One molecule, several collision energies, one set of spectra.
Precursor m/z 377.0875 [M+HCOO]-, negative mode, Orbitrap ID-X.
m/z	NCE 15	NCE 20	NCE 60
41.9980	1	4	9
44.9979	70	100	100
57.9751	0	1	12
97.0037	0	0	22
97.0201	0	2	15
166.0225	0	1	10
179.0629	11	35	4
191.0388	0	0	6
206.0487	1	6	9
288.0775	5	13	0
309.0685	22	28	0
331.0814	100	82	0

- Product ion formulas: 331.0814 C13H11F4N4O2-
- What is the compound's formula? C13H12F4N4O2
- Give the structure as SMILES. Cn1c(C(F)(F)F)nn(CC(=O)NCc2ccc(F)cc2)c1=O
